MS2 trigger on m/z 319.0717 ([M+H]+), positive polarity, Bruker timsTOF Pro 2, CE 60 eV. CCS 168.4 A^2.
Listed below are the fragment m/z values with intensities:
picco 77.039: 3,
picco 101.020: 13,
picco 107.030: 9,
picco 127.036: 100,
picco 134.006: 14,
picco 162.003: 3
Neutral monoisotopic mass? 318.0638. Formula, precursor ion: C16H13F2N2OS+. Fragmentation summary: 134.006 C7H4NS+; 127.036 C7H5F2+; 107.030 C7H4F+. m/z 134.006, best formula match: C7H4NS+. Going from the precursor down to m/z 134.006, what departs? C9H9F2NO. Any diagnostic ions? 77.039 = phenyl. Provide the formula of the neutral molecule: C16H12F2N2OS. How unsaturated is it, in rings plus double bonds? 11. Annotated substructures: amide, benzene ring, thiazole, aryl fluoride. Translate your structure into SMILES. CN(Cc1c(F)cccc1F)C(=O)c1ccc2ncsc2c1. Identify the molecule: N-[(2,6-difluorophenyl)methyl]-N-methyl-1,3-benzothiazole-6-carboxamide.
